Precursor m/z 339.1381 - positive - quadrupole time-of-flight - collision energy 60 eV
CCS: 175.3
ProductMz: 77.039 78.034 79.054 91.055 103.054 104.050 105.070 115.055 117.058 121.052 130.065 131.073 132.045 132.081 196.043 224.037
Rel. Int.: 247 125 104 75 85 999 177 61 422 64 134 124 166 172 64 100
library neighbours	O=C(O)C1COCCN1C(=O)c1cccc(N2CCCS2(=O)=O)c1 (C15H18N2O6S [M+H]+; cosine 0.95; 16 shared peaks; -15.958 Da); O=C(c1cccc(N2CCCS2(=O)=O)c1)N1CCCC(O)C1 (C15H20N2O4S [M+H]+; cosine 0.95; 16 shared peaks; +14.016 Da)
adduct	[M+H]+
formula	C16H22N2O4S
smiles	CC1CN(C(=O)c2cccc(N3CCCS3(=O)=O)c2)C(C)CO1
